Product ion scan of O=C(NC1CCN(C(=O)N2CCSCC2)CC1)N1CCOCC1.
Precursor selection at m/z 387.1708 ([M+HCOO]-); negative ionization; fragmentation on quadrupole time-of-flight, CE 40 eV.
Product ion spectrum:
341.165:33 281.163:14 281.158:37 212.139:100 198.077:25 198.070:18 194.094:15
Ion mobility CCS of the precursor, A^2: 194.6
